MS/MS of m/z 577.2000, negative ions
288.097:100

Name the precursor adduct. [2M-H]-. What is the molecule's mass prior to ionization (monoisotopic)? 289.1038. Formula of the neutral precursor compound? C12H14F3N3O2. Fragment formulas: 288.097 C12H13F3N3O2-. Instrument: Bruker timsTOF Pro 2. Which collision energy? 20 eV. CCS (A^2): 230.6.
